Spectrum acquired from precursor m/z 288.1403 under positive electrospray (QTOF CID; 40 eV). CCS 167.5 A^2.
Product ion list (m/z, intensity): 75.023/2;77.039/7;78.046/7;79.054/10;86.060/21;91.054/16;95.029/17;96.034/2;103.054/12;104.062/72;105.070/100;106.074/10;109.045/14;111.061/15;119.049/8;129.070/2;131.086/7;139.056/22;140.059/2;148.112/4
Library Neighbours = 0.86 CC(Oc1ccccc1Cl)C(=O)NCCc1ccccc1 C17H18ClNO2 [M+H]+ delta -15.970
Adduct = [M+H]+
Candidate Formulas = C17H18FNO2 (+3.0 ppm), C7H16F3N7O2 (+4.4 ppm), C9H23ClFN5S (-5.7 ppm); 22 CHNOPSFCl formulas within 10 ppm
Formula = C17H18FNO2
Smiles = CC(Oc1ccc(F)cc1)C(=O)NCCc1ccccc1
